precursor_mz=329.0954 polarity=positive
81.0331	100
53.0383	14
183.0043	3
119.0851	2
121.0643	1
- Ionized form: [M+H]+
- Determine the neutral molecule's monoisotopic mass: 328.0882
- Formula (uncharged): C17H16N2O3S
- Translate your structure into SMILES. c1coc(Cn2ccnc2SCC2COc3ccccc3O2)c1
- Instrument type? Orbitrap ID-X
- Energy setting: 60% (normalized)
